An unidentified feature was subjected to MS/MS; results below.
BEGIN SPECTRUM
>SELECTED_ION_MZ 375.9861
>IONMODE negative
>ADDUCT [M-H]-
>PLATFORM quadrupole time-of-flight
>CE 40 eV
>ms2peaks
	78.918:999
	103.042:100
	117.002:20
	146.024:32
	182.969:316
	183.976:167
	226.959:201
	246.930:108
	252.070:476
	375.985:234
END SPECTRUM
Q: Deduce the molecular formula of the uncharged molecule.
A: C13H16BrNO5S
Q: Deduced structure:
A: Cc1c(Br)cc(NS(=O)(=O)CC2CCCO2)cc1C(=O)O
